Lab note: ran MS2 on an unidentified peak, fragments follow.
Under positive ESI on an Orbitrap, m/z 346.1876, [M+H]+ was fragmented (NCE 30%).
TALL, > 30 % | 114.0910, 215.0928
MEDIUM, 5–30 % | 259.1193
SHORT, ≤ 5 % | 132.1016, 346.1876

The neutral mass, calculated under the [M+H]+ assumption, is 346.1876 - 1.0073 = 345.1803 Da.
For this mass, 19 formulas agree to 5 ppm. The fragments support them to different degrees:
C9H25ClFN9O2 -0.2 ppm, 100%
C17H23N5O3 +0.7 ppm, 100%
C10H29ClN7O2P -1.6 ppm, 100%
C17H31NO2S2 +2.0 ppm, 100%
C13H27F3N3O2P +3.0 ppm, 100%
Equal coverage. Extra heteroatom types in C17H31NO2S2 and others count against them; C17H23N5O3 stands (+0.7 ppm, RDBE 9).
Interpreting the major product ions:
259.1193 C13H15N4O2+, loss of morpholine (C4H9NO)
215.0928 C11H11N4O+, loss of C6H13NO2
114.0910 C6H12NO+, loss of C11H12N4O2
Putative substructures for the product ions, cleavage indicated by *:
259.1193 *CCOC(=O)NCc1ccnc(-c2cnn(C)c2)c1
215.0928 *C(=O)NCc1ccnc(-c2cnn(C)c2)c1
114.0910 *CCN1CCOCC1
With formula C17H23N5O3, the structure that explains the spectrum is Cn1cc(-c2cc(CNC(=O)OCCN3CCOCC3)ccn2)cn1.
